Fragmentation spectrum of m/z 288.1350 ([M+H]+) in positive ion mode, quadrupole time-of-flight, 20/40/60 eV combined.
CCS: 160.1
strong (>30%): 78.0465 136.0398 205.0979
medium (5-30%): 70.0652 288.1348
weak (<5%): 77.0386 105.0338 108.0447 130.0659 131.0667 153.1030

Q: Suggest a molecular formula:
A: C15H17N3O3
Q: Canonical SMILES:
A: Cc1cc(C2CCCN2Cc2ccccc2[N+](=O)[O-])no1
Q: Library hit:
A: 5-methyl-3-{1-[(2-nitrophenyl)methyl]pyrrolidin-2-yl}-1,2-oxazole
